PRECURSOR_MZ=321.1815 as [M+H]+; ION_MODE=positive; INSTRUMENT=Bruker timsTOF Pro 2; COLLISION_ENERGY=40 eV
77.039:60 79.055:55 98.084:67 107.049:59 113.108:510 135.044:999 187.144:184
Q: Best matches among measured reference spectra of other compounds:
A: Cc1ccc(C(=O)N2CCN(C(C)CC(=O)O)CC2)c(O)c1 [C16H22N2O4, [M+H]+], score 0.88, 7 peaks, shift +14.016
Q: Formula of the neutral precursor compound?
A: C17H24N2O4
Q: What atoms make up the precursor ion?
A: C17H25N2O4+
Q: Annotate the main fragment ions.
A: 187.144 C9H19N2O2+, 135.044 C8H7O2+, 113.108 C6H13N2+
Q: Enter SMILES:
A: COC(=O)CCN1CCN(C(=O)c2cccc(C)c2O)C(C)C1
